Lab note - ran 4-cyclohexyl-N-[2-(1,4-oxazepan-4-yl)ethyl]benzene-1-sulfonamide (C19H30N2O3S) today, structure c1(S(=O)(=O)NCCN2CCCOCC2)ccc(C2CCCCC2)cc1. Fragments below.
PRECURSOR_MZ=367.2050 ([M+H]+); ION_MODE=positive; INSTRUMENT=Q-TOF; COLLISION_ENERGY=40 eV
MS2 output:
84.082: I = 8, 86.097: I = 9, 91.055: I = 6, 100.076: I = 29, 114.092: I = 17, 128.107: I = 100, 159.118: I = 29, 187.123: I = 29, 223.079: I = 27, 266.122: I = 32, 339.175: I = 7, 367.206: I = 55
